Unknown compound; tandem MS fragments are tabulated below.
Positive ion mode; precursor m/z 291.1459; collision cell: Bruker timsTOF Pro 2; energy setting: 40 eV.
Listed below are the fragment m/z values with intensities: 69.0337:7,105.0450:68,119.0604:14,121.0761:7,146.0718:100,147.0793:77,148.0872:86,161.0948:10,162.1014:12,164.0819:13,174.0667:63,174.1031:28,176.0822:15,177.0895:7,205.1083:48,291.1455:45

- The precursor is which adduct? [M+H]+
- Formula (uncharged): C14H18N4O3
- Inferred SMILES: Cc1cc(C(=O)N(C)C2COCC2O)c2cnn(C)c2n1
